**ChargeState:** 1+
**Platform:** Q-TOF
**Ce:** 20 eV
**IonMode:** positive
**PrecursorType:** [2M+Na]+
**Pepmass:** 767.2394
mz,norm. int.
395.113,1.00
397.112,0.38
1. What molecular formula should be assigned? C20H21ClN2O3
2. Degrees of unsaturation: 11
